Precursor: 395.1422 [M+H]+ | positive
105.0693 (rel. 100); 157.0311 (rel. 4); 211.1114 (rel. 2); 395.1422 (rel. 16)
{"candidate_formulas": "C22H22N2O3S (-0.5 ppm), C15H16F6N6 (+2.2 ppm), C19H20F2N2O5 (+2.3 ppm), C12H23N6O7P (-4.2 ppm); 73 CHNOPSFCl formulas within 5 ppm", "formula": "C22H22N2O3S", "fragments": "157.0311 C7H9O2S+, 105.0693 C8H9+", "smiles": "Cc1ccc(COc2cccc(C=NNS(=O)(=O)c3ccc(C)cc3)c2)cc1", "name": "4-methyl-N'-{3-[(4-methylbenzyl)oxy]benzylidene}benzenesulfonohydrazide", "instrument": "Orbitrap ID-X", "collision_energy": "20% (normalized)"}
